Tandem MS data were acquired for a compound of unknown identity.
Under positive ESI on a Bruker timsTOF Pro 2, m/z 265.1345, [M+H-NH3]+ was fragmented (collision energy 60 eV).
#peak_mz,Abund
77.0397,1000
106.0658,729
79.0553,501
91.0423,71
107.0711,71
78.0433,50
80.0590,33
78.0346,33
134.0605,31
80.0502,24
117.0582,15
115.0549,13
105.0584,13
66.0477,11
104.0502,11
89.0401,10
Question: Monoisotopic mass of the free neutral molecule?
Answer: 281.1528
Question: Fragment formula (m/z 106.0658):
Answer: C7H8N+
Question: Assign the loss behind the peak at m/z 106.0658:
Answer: C10H9NO
Question: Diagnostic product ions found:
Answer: 77.0397 = phenyl
Question: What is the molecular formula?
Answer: C17H19N3O
Question: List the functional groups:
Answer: amide, primary amine, benzene ring, pyridine
Question: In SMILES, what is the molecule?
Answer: Cc1ccc(C(=O)NC2Cc3ccccc3C2N)c(C)n1
